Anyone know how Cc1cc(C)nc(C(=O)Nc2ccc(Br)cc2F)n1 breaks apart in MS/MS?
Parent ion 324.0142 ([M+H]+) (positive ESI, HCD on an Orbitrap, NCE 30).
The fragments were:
1) 125.0708 100
2) 306.0036 22 <C13H10BrFN3+>
3) 324.0139 13 <C13H12BrFN3O+>
4) 109.0759 13 <C6H9N2+>
5) 107.0603 2 <C6H7N2+>
